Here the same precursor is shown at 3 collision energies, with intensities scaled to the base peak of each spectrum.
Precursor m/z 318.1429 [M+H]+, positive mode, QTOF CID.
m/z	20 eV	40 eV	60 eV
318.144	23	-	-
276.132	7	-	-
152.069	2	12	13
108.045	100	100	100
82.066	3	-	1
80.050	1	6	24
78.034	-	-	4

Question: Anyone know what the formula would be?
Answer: C14H18F3N3O2
Question: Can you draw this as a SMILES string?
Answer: CC(=O)N1CC(NC(=O)c2[nH]ccc2C)CCC1C(F)(F)F
